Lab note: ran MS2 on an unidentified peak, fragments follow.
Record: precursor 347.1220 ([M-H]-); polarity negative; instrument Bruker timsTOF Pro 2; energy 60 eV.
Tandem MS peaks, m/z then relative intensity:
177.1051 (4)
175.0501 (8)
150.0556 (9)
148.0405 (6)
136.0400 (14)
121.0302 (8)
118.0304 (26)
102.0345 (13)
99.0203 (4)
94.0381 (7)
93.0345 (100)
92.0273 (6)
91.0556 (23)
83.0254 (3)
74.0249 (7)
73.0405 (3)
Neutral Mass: 348.1285
Precursor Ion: C18H17F2N2O3-
Fragments: 136.0400 C7H6NO2-, 93.0345 C6H5O-, 91.0556 C7H7-
Formula: C18H18F2N2O3
Rdbe: 10
Groups: amide, benzene ring
Smiles: O=C(CNC(=O)c1ccccc1OC(F)F)NCCc1ccccc1
Name: 2-{[2-(difluoromethoxy)phenyl]formamido}-N-(2-phenylethyl)acetamide
